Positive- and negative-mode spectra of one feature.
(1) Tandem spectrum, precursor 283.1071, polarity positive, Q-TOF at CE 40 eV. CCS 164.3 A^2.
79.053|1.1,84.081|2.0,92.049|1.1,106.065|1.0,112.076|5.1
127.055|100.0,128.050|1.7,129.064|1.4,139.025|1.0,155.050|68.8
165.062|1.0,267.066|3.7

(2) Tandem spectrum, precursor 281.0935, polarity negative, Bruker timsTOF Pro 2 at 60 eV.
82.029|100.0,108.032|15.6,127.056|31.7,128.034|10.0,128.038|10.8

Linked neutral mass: 282.0998 from 283.1071 as [M+H]+; 282.1008 from 281.0935 as [M-H]-
formula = C16H14N2O3
fragments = from the [M-H]- precursor, 127.056 C10H7-; 108.032 C5H4N2O-; 82.029 C4H4NO-
smiles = C1CC(NC(=O)c2ccc3ccccc3c2)C(=O)NC1=O
